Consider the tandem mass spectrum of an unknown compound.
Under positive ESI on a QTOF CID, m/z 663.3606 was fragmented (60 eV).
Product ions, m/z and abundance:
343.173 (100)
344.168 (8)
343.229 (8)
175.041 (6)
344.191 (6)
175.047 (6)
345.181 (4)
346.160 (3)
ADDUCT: [2M+Na]+
FORMULA: C16H24N4O3
SMILES: CC(C)c1cc(NC(=O)C(=O)N2CC3CCCN3CC2C)no1
